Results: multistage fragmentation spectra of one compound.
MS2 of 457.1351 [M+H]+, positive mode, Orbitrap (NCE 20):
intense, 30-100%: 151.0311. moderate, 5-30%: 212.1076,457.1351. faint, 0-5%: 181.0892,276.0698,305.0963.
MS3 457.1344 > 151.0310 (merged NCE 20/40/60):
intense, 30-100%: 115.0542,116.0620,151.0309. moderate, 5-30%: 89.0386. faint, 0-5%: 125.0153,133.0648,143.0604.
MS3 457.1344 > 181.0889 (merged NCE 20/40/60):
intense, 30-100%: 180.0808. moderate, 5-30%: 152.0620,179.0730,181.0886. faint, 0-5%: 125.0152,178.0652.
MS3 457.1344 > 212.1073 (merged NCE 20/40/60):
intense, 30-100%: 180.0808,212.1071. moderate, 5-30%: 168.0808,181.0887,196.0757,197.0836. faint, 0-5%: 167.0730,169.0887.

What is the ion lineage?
C24H26ClN2O3S+ -(C15H18N2O3S)-> C9H8Cl+
Formula: C24H25ClN2O3S
Class: Benzene and substituted derivatives / Sulfanilides
Name: kn-92
Smiles: COc1ccc(S(=O)(=O)Nc2ccccc2CN(C)CC=Cc2ccc(Cl)cc2)cc1
